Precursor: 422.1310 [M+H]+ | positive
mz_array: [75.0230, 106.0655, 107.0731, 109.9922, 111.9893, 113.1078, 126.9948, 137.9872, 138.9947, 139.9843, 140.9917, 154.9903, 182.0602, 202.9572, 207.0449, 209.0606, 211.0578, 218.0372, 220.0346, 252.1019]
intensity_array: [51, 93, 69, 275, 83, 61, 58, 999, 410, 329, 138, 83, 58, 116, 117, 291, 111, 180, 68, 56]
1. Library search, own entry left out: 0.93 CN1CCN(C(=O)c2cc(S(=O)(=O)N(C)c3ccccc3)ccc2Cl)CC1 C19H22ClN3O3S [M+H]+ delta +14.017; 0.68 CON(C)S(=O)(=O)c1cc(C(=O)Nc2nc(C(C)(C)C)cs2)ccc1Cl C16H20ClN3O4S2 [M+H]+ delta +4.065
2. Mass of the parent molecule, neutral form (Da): 421.1227
3. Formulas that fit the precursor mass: C12H24N9O2PS2 (+1.2 ppm), C20H24ClN3O3S (+2.5 ppm), C14H20F5N3O6 (-8.3 ppm); 199 CHNOPSFCl formulas within 10 ppm
4. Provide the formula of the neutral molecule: C20H24ClN3O3S
5. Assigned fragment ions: 218.0372 C12H9ClNO+, 202.9572 C7H4ClO3S+, 138.9947 C7H4ClO+, 113.1078 C6H13N2+, 107.0731 C7H9N+, 106.0655 C7H8N+, 75.0230 C6H3+
6. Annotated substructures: amide, tertiary amine, aniline nitrogen, sulfonamide, benzene ring, piperazine, aryl chloride
7. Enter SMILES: c1cc(Cl)c(C(=O)N2CCN(CC)CC2)cc1S(=O)(=O)N(C)c1ccccc1
8. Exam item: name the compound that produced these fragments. 4-chloro-3-(4-ethylpiperazine-1-carbonyl)-N-methyl-N-phenylbenzene-1-sulfonamide
9. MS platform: Bruker timsTOF Pro 2
10. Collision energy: 60 eV
11. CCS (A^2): 202.7
